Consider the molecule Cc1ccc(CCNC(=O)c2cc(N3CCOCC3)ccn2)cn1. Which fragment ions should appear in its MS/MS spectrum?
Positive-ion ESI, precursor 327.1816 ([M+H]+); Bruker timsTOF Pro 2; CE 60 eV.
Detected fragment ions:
{77.0400, 25} <C6H5+>; {78.0350, 11} <C5H4N+>; {79.0551, 6}; {80.0505, 16} <C5H6N+>; {91.0304, 14} <C5H3N2+>; {91.0551, 9} <C7H7+>; {92.0504, 45} <C6H6N+>; {93.0459, 17} <C5H5N2+>; {94.0659, 11} <C6H8N+>; {106.0530, 7} <C6H6N2+>;
{106.0661, 12} <C7H8N+>; {107.0685, 31}; {118.0622, 12}; {119.0611, 19} <C7H7N2+>; {120.0817, 100} <C8H10N+>; {133.0766, 17} <C8H9N2+>; {135.0561, 6} <C7H7N2O+>; {135.0925, 20} <C8H11N2+>; {137.0718, 14} <C7H9N2O+>; {163.0877, 96} <C9H11N2O+>
CCS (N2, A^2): 177.3
